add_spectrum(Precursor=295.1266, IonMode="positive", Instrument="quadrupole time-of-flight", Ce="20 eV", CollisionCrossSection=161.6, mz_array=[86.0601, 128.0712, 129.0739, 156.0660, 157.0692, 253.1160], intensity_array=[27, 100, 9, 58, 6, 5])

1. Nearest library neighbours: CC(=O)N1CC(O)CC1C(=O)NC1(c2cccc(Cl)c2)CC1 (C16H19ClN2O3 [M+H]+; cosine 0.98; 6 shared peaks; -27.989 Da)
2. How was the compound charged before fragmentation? [M+H]+
3. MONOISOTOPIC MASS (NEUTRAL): 294.1191
4. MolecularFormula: C12H17F3N2O3
5. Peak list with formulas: 253.1160 C10H16F3N2O2+; 156.0660 C7H10NO3+; 128.0712 C6H10NO2+; 86.0601 C4H8NO+
6. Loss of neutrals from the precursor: C2H2O (ketene) to 253.1160
7. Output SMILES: CC(=O)N1CC(O)CC1C(=O)NC(C1CC1)C(F)(F)F
